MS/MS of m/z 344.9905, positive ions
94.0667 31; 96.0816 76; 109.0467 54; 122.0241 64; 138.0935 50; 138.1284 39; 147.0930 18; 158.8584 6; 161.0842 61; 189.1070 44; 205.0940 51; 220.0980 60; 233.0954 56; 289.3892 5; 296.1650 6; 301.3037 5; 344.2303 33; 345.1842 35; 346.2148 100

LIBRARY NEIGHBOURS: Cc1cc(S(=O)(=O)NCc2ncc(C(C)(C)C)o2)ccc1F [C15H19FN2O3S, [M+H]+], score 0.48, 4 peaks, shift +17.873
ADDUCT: [M+H]+
FORMULA: C12H13BrN2O3S
SMILES: Cc1cc(Br)cc(S(=O)(=O)NCc2cc(C)no2)c1
INSTRUMENT: Bruker timsTOF Pro 2
COLLISION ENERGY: stepped 20/40/60 eV
CCS: 191.9
